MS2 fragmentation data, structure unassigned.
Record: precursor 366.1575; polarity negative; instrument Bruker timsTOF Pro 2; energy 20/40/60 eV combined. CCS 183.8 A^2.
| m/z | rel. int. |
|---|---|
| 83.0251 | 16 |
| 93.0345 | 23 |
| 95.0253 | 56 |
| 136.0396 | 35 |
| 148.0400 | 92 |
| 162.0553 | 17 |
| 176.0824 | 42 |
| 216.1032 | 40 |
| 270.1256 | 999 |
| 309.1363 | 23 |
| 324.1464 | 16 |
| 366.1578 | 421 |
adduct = [M-H]-
formula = C19H21N5O3
smiles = Cc1nc(COc2cccc(C(=O)N3CCCCC3c3cn[nH]c3)c2)no1
